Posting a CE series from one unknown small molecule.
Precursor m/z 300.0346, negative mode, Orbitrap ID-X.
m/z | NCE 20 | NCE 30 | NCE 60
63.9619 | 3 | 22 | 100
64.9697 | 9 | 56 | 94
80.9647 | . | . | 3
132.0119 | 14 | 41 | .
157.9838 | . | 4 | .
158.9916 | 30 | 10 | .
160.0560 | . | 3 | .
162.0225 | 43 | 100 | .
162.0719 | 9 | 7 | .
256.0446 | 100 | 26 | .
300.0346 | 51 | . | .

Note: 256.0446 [C11H11FNO3S-] is the top peak at low CE, replaced by 63.9619 [O2S-] once the energy is high.
ADDUCT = [M-H]-
FRAGMENTS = 256.0446 C11H11FNO3S-, 162.0225 C5H8NO3S-, 158.9916 C6H4FO2S-, 132.0119 C4H6NO2S-, 64.9697 HO2S-, 63.9619 O2S-
FORMULA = C12H12FNO5S
SMILES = O=C(O)c1cc(F)cc(S(=O)(=O)N2CCOC3CC32)c1
